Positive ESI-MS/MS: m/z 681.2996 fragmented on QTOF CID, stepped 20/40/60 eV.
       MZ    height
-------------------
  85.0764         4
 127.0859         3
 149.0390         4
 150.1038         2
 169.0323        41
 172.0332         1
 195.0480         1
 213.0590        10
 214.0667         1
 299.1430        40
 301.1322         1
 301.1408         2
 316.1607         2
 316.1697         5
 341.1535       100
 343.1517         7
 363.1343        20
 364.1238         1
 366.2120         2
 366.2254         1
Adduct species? [2M+H]+. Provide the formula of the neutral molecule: C16H24N2O4S. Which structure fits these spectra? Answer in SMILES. CCOc1cc(C)c(C)cc1S(=O)(=O)N1CCN(C(C)=O)CC1.
